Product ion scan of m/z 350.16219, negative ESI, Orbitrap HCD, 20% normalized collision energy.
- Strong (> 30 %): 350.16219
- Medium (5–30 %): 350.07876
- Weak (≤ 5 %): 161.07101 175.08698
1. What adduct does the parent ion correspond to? [M-H]-
2. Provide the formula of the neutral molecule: C19H21N5O2
3. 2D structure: CCn1c(=O)n(CC(=O)Nc2cnc(CC3CC3)nc2)c2ccccc21
